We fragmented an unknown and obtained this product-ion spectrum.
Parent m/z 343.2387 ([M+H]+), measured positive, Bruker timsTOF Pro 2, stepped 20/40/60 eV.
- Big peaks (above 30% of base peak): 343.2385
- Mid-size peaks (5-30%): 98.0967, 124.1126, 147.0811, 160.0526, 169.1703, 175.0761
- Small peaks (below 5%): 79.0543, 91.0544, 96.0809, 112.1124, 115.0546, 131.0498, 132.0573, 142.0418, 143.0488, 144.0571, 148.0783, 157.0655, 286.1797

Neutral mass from [M+H]+: 343.2387 - 1.0073 = 342.2314 Da.
With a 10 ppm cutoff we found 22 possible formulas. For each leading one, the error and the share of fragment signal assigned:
C14H30N8S 0.0 ppm, 71%
C21H30N2O2 +2.0 ppm, 96%
C16H31ClN6 +4.5 ppm, 72%
C14H27FN8O +6.5 ppm, 54%
Highest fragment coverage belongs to C21H30N2O2, which deviates by +2.0 ppm and has RDBE 8.
With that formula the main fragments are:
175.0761 C11H11O2+, loss of C10H20N2
169.1703 C10H21N2+, loss of C11H10O2
160.0526 C10H8O2+, loss of C11H23N2
147.0811 C10H11O+, loss of C11H20N2O
124.1126 C8H14N+, loss of C13H17NO2
Fragment-to-structure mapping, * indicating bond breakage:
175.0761 *C(=O)C1CC1c1ccc(OC)cc1
169.1703 *N1CCCC1C1CCCN1CC
160.0526 *Oc1ccc(C2CC2C(*)=O)cc1
147.0811 *C1CC1c1ccc(OC)cc1
So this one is 1-ethyl-1'-[2-(4-methoxyphenyl)cyclopropanecarbonyl]-2,2'-bipyrrolidine, C21H30N2O2, with SMILES CCN1CCCC1C1CCCN1C(=O)C1CC1c1ccc(OC)cc1.
